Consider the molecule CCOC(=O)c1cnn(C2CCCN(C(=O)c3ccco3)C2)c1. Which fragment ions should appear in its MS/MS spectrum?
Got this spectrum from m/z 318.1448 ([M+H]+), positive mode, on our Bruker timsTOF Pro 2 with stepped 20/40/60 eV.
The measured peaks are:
[95.0129] 1000 [C5H3O2+]; [272.1036] 422 [C14H14N3O3+]; [178.0870] 388 [C10H12NO2+]; [318.1457] 80 [C16H20N3O4+]; [124.0396] 47 [C6H6NO2+]; [250.1189] 30 [C12H16N3O3+]
